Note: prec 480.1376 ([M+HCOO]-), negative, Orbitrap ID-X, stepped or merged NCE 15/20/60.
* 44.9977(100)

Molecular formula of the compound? C24H19F2N3O3
Candidate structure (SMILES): Cc1noc2nc(-c3ccc(F)cc3)cc(C(=O)N3CCOC(c4cccc(F)c4)C3)c12
